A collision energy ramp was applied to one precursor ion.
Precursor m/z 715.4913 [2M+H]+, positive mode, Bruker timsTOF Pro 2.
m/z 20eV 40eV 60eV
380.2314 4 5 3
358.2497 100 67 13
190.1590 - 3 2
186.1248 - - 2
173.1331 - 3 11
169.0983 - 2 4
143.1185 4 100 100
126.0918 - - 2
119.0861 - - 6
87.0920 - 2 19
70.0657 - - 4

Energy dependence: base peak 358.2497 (C21H32N3O2+) at low CE -> 143.1185 (C7H15N2O+) at high CE.
Which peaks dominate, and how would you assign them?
358.2497 C21H32N3O2+; 173.1331 C13H17+; 143.1185 C7H15N2O+; 87.0920 C4H11N2+
Chemical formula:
C21H31N3O2
Deduced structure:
CCC(=O)N1CCC(NC(=O)NCC2(c3ccc(C)c(C)c3)CCC2)C1
Q: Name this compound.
3-{[1-(3,4-dimethylphenyl)cyclobutyl]methyl}-1-(1-propanoylpyrrolidin-3-yl)urea
